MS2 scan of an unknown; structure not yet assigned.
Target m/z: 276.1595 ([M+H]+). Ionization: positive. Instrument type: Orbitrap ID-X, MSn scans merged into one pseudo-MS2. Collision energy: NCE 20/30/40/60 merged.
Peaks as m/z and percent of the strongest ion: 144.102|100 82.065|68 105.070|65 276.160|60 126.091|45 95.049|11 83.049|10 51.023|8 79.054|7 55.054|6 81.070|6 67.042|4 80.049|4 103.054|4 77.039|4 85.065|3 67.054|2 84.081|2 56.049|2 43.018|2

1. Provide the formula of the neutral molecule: C16H21NO3
2. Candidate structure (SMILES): Cc1ccccc1CC(=O)N1CCC(CC(=O)O)CC1
